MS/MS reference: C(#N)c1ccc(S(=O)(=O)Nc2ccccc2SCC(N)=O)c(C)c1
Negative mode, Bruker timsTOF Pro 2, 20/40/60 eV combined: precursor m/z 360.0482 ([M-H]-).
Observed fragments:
Tall (>30%): 116.051 / 180.013 / 237.050 / 360.049
Medium (5-30%): 132.046 / 205.077 / 235.034 / 236.041
Short (<5%): 191.062 / 204.069 / 223.033
